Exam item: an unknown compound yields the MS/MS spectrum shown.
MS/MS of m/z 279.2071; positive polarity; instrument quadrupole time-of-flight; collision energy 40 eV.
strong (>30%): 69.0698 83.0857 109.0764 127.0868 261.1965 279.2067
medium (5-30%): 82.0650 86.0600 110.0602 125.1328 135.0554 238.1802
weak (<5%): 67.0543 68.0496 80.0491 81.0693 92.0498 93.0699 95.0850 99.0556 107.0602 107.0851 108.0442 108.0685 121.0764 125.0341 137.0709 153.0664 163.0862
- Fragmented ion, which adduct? [M+H]+
- Chemical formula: C16H26N2O2
- Predicted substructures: amide; alcohol; nitrile; pyrrolidine
- SMILES: CC1CC(C(=O)N2CCC(O)(CC#N)C2)CC(C)(C)C1
